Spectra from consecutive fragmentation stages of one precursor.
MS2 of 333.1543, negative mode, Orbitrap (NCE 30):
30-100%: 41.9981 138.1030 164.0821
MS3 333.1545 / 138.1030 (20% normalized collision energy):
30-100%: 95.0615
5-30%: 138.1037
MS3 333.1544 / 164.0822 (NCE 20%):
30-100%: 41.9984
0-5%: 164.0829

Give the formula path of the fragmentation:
C14H20F3N4O2-, minus C7H8F3NO2 gives C7H12N3-
C14H20F3N4O2-, minus C6H10F3NO gives C8H10N3O-
Q: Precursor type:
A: [M-H]-
Q: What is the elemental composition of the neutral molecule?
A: C14H21F3N4O2
Q: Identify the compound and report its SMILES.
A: Cc1cc(CC(C)NC(=O)N2CCC(O)(C(F)(F)F)CC2)n[nH]1
